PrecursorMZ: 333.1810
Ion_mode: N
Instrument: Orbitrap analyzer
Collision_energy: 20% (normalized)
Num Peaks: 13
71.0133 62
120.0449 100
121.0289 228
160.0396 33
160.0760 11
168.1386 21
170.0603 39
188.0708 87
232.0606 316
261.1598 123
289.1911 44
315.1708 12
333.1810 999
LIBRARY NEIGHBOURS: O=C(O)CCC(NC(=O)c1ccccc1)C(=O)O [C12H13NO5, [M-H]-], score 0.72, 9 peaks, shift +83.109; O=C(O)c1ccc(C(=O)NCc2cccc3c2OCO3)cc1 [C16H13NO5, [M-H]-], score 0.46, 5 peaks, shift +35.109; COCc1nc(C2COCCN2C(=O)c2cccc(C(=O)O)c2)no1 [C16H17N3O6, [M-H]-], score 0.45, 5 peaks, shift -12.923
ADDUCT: [M-H]-
FORMULA: C18H26N2O4
PRECURSOR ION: C18H25N2O4-
FRAGMENTS: 289.1911 C17H25N2O2-, 261.1598 C15H21N2O2-, 232.0606 C12H10NO4-, 188.0708 C11H10NO2-, 170.0603 C11H8NO-, 160.0396 C9H6NO2-, 120.0449 C7H6NO-, 71.0133 C3H3O2-
CLASS: Organic acids and derivatives > Carboxylic acids and derivatives > Amino acids, peptides, and analogues
SMILES: CCCN(CCC)C(=O)C(CCC(=O)O)NC(=O)c1ccccc1
NAME: proglumide
